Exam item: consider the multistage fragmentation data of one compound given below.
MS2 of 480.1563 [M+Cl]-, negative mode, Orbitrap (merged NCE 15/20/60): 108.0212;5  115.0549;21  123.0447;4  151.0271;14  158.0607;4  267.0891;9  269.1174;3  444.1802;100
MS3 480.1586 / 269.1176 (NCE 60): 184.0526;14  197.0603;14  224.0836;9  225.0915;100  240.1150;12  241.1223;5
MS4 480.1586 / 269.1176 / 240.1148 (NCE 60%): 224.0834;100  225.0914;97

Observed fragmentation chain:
C27H27ClNO5-, minus C10H10ClNO2 gives C17H17O3-, minus CHO gives C16H16O2-
- Deduce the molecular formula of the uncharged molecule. C27H27NO5
- What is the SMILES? COc1ccc(C(=O)NC2(C(=O)O)Cc3ccccc3C2)cc1OCCc1cccc(C)c1
